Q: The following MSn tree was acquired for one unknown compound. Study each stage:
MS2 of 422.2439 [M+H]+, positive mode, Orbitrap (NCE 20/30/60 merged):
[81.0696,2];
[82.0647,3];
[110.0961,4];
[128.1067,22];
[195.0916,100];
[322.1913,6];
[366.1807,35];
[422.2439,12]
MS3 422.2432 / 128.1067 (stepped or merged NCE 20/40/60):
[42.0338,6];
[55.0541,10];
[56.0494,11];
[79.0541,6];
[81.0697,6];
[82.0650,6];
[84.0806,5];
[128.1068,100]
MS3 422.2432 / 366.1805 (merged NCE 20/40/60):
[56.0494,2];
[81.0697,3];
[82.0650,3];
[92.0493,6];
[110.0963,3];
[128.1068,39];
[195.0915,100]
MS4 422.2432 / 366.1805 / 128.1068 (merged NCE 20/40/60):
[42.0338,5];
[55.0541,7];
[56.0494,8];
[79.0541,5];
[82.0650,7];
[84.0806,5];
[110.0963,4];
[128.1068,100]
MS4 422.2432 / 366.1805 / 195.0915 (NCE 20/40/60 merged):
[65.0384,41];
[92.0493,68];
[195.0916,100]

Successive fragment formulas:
C25H32N3O3+, minus C18H18N2O2 gives C7H14NO+
C25H32N3O3+, minus C4H8 gives C21H24N3O3+, minus C14H10N2O2 gives C7H14NO+
C25H32N3O3+, minus C4H8 gives C21H24N3O3+, minus C8H13NO3 gives C13H11N2+
1. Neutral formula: C25H31N3O3
2. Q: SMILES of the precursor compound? CC(C)(C)OC(=O)N1CCC(C(CO)n2c(-c3ccccc3)nc3ccccc32)CC1
